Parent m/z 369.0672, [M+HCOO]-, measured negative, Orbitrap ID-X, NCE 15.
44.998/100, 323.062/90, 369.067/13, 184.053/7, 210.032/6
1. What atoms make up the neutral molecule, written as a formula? C15H17ClN2O2S
2. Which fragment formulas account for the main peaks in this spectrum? 323.062 C15H16ClN2O2S-; 210.032 C10H9ClNO2-
3. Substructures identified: alcohol, urea, benzene ring, thiophene, aryl chloride
4. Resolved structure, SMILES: O=C(NCCC(O)c1cccc(Cl)c1)NCc1cccs1
